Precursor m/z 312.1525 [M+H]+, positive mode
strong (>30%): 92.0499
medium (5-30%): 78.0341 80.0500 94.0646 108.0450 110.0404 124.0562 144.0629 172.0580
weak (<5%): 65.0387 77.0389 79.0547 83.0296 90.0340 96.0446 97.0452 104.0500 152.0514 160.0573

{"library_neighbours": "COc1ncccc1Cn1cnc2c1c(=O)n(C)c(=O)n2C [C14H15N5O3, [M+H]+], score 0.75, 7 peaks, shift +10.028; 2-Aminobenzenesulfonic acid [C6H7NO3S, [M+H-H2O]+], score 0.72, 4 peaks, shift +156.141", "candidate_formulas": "C15H19F2N3O2 (+2.2 ppm), C10H20ClF2N7 (+5.0 ppm), C9H22ClN7O3 (-6.6 ppm), C8H16F3N9O (+7.2 ppm); 26 CHNOPSFCl formulas within 10 ppm", "formula": "C15H19F2N3O2", "smiles": "C#CC(NC(=O)NCc1cccnc1OCC(F)F)C(C)C", "name": "1-{[2-(2,2-difluoroethoxy)pyridin-3-yl]methyl}-3-(4-methylpent-1-yn-3-yl)urea", "instrument": "Bruker timsTOF Pro 2", "collision_energy": "60 eV", "ccs": "168.4"}
